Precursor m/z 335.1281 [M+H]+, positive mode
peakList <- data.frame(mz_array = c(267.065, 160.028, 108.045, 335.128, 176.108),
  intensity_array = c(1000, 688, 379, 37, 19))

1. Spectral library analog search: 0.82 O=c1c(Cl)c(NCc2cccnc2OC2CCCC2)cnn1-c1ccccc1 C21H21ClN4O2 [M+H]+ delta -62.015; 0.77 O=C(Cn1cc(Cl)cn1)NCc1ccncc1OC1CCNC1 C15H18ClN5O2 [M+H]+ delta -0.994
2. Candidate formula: C16H19ClN4O2
3. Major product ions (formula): 267.065 C11H12ClN4O2+; 160.028 C5H7ClN3O+; 108.045 C6H6NO+
4. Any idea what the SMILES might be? Cn1ncc(NCc2ccc(OC3CCCC3)nc2)c(Cl)c1=O
5. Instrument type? Bruker timsTOF Pro 2
6. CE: 20 eV
7. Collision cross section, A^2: 187.1
